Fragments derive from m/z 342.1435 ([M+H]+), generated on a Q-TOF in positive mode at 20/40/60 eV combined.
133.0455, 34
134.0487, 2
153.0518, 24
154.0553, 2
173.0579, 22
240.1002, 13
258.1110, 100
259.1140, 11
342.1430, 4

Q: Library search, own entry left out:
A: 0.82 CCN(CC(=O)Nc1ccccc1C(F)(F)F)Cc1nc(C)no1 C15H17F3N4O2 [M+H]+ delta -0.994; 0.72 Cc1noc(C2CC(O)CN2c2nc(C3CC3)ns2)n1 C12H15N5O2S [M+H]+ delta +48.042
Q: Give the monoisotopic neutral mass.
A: 341.1351
Q: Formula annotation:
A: C16H18F3N3O2
Q: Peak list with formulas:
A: 258.1110 C13H15F3NO+, 240.1002 C13H13F3N+, 173.0579 C9H8F3+
Q: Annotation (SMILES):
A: n1oc(C2CC(O)CN2CCc2cccc(C(F)(F)F)c2)nc1C
